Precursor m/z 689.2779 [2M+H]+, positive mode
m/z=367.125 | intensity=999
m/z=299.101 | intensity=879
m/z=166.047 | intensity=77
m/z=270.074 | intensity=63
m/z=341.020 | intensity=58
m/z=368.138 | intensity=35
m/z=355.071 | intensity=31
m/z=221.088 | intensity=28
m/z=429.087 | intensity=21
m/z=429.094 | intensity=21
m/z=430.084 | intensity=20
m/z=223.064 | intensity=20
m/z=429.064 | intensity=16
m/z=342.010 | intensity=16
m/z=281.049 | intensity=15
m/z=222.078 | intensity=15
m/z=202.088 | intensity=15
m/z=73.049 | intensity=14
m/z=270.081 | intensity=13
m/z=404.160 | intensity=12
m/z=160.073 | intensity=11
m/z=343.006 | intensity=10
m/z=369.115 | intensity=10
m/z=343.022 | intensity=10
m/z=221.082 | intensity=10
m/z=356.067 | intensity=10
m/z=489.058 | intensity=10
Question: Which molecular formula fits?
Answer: C16H19F3N2O3
Question: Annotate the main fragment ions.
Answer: 299.101 C14H14F3N2O2+; 270.074 C13H11F3NO2+; 166.047 C6H7F3NO+
Question: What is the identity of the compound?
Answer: N-[3-(ethoxymethyl)phenyl]-5-oxo-1-(2,2,2-trifluoroethyl)pyrrolidine-3-carboxamide
Question: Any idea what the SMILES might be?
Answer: c1(COCC)cccc(NC(=O)C2CC(=O)N(CC(F)(F)F)C2)c1
Question: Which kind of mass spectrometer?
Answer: Bruker timsTOF Pro 2
Question: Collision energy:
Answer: 40 eV
Question: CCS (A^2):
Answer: 238.6
